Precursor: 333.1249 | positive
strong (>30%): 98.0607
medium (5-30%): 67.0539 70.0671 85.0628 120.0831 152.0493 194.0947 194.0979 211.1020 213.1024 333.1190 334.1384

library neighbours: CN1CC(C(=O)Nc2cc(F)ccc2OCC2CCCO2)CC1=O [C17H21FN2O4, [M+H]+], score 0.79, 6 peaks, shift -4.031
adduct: [M+Na]+
candidate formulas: C15H22N2O3S (+1.8 ppm), C20H19FO2 (-4.0 ppm), C16H15FN6 (+4.7 ppm), C15H19FN2O4 (+9.0 ppm), C10H20F2N6OS (-9.9 ppm); 37 CHNOPSFCl formulas within 10 ppm
formula: C15H22N2O3S
rdbe: 6
smiles: CC(C)NS(=O)(=O)Cc1ccccc1CNC(=O)C1CC1
instrument: Bruker timsTOF Pro 2
collision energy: 40 eV
ccs: 177.2
